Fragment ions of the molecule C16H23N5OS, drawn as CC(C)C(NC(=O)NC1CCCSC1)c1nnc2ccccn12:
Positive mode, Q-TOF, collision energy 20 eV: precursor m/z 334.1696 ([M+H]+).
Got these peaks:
| m/z | rel. int. | ion |
|---|---|---|
| 101.042 | 55 | C5H9S+ |
| 120.056 | 89 | C6H6N3+ |
| 174.103 | 999 | C10H12N3+ |
| 191.130 | 503 | C10H15N4+ |
| 217.109 | 408 | C11H13N4O+ |
| 334.170 | 398 | C16H24N5OS+ |
Collision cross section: 184.8
